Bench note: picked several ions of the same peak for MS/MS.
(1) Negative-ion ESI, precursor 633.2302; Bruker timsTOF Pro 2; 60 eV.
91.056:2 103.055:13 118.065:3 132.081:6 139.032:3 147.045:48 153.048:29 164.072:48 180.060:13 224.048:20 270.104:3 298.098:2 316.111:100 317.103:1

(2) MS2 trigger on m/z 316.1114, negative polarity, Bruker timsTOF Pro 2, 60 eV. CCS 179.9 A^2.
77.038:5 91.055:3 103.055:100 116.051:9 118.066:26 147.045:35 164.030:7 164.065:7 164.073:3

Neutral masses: 317.1187 from 633.2302 as [2M-H]-, 317.1187 from 316.1114 as [M-H]-.
{"formula": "C18H20ClNO2", "fragments": "from the [M-H]- precursor, 147.045 C9H7O2-; 118.066 C8H8N-; 116.051 C8H6N-; 103.055 C8H7-; 77.038 C6H5-", "smiles": "Cc1cc(Cl)cc(C)c1CNC(Cc1ccccc1)C(=O)O"}
